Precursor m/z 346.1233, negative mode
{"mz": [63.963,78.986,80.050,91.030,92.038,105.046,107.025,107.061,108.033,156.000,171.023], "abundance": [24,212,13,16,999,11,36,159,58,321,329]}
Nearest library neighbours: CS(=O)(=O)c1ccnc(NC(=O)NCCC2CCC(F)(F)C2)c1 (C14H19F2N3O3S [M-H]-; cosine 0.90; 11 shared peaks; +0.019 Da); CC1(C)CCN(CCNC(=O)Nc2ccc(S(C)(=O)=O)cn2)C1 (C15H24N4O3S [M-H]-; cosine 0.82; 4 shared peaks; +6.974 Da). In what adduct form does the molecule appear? [M-H]-. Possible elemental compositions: C17H21N3O3S (+0.6 ppm), C14H19F6NO2 (-4.1 ppm), C15H18FN7S (-6.5 ppm), C15H20F3N3OS (+7.7 ppm), C12H19ClFN7O2 (+9.5 ppm); 69 CHNOPSFCl formulas within 10 ppm. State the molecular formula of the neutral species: C17H21N3O3S. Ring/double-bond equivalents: 9. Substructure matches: sulfone; urea; benzene ring; pyridine. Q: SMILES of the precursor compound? Cc1ccc(C(C)NC(=O)Nc2cc(S(C)(=O)=O)ccn2)cc1C. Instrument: Bruker timsTOF Pro 2. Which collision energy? 60 eV. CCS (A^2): 193.8.
